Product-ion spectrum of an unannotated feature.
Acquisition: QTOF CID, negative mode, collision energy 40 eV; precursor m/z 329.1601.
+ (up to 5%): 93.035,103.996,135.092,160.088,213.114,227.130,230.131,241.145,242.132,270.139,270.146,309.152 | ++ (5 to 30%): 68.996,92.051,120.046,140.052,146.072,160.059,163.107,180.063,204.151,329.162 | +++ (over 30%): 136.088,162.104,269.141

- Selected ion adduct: [M-H]-
- What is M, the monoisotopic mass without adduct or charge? 330.1667
- Assign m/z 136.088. C7H10N3-
- What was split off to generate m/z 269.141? F3H3
- Which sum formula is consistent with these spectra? C15H21F3N4O
- From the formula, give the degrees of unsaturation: 6
- Please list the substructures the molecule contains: amide, piperidine, pyrimidine, trifluoromethyl
- Identify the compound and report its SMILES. Cc1nc(C)c(C)c(N2CCCC(C(=O)NCC(F)(F)F)C2)n1
